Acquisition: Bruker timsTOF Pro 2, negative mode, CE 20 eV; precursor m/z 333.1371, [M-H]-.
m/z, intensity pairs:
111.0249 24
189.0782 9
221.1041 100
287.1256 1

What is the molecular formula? C16H19FN4O3
Tentative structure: COC1CC(c2ncn[nH]2)N(C(=O)CCOc2ccc(F)cc2)C1
Can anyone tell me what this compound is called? 3-(4-fluorophenoxy)-1-[(2S,4R)-4-methoxy-2-(1H-1,2,4-triazol-5-yl)pyrrolidin-1-yl]propan-1-one
